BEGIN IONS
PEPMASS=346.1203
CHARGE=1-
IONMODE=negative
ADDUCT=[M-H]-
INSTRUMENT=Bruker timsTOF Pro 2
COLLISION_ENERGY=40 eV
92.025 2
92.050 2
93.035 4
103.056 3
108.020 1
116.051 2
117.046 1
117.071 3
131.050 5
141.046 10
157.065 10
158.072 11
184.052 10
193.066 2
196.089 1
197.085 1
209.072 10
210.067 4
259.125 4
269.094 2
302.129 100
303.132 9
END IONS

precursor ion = C20H16N3O3-
fragments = 302.129 C19H16N3O-; 210.067 C12H8N3O-; 209.072 C13H9N2O-; 184.052 C10H6N3O-; 158.072 C9H8N3-; 157.065 C11H9O-; 141.046 C9H5N2-; 131.050 C9H7O-
formula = C20H17N3O3
smiles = CC1(C(=O)Nc2ccnn2-c2ccccc2)Cc2ccccc2C(=O)O1
